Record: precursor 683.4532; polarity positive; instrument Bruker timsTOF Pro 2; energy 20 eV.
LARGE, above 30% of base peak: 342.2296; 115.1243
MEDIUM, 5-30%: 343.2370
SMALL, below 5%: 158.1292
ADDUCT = [2M+H]+
NEUTRAL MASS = 341.2216
FORMULA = C19H27N5O
PRECURSOR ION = C38H55N10O2+
NAME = N-[1-(1-benzyl-1H-pyrazol-4-yl)ethyl]-4-ethylpiperazine-1-carboxamide
SMILES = CCN1CCN(C(=O)NC(C)c2cnn(Cc3ccccc3)c2)CC1
